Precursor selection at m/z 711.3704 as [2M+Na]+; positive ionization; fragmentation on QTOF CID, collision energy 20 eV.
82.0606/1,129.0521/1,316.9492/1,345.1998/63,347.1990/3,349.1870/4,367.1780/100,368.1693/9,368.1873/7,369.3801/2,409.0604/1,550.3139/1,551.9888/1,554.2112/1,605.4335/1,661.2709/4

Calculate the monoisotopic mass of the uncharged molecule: 344.1900. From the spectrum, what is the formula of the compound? C20H25FN2O2. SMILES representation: c1cc(F)ccc1C1CC(N(C)C(=O)c2cccn2C(C)C)CCO1.
